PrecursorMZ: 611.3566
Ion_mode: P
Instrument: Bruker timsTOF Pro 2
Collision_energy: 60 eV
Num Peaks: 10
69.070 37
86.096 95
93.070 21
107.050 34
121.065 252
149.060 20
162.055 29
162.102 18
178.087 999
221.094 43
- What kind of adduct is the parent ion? [2M+H]+
- Which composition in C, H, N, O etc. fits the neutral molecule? C16H23N3O3
- Exercise: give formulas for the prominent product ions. 221.094 C11H13N2O3+, 178.087 C10H12NO2+, 121.065 C8H9O+, 86.096 C5H12N+, 69.070 C5H9+
- double_bond_equivalents: 7
- What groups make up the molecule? amide, urea, benzene ring
- Report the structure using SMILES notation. CNC(=O)COc1cccc(CNC(=O)NCC2CC2C)c1
